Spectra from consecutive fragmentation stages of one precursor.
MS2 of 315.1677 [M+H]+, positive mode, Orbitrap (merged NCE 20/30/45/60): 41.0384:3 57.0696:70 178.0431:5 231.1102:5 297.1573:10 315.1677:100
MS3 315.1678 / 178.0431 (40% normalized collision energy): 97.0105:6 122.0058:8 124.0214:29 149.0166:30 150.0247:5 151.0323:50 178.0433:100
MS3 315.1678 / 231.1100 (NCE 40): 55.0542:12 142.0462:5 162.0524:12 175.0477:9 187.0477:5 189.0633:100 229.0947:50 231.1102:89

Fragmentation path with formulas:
C16H22F3N2O+, minus C5H8O gives C11H14F3N2+
formula: C16H21F3N2O
smiles: CC(C)(C)C(=O)Nc1cc(C(F)(F)F)ccc1N1CCCC1
